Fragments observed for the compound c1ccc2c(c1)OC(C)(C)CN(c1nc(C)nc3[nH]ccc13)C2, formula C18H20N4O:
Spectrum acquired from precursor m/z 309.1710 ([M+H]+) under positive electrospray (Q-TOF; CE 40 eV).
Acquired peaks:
ions <- data.frame(moz = c(107.051, 132.057, 134.072, 145.077, 162.103, 171.080, 176.119, 186.103, 202.122, 203.130, 309.172),
  i = c(61, 35, 32, 24, 62, 21, 23, 45, 23, 1000, 86),
  ann = c("C7H7O+", "C7H6N3+", "C7H8N3+", NA, NA, NA, NA, "C11H12N3+", NA, "C11H15N4+", "C18H21N4O+"))
